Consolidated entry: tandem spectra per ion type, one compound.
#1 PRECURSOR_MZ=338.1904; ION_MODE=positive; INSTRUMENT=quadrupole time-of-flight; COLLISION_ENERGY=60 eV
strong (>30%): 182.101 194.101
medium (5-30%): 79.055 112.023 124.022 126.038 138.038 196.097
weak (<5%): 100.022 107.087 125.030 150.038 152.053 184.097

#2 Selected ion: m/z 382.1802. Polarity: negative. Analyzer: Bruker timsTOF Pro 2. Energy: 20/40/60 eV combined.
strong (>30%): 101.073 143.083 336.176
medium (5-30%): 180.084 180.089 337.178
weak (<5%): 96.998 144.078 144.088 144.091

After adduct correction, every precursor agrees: 337.1831 from 338.1904 as [M+H]+; 337.1820 from 382.1802 as [M+HCOO]-.
Formula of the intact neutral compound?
C17H27N3O2S
Assigned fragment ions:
from the [M+HCOO]- precursor, 336.176 C17H26N3O2S-, 180.084 C10H14NS-, 144.091 C6H12N2O2-, 143.083 C6H11N2O2-, 101.073 C4H9N2O-
Any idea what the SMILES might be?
CC(=O)NC(C)(C)C(=O)NCCc1nc(C2CCCCC2)cs1
